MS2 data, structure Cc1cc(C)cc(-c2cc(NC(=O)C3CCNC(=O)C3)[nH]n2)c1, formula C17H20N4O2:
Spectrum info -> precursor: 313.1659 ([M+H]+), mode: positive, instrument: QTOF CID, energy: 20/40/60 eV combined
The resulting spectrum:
# Intense, 30-100%
188.1195 [C11H14N3+]
# Moderate, 5-30%
98.0605 [C5H8NO+] 126.0555 [C6H8NO2+] 313.1662 [C17H21N4O2+]
# Faint, 0-5%
105.0707 [C8H9+] 131.0734 146.0934 171.0923 [C11H11N2+] 238.1342 [C15H16N3+] 267.1608 [C16H19N4+] 295.1553 [C17H19N4O+]
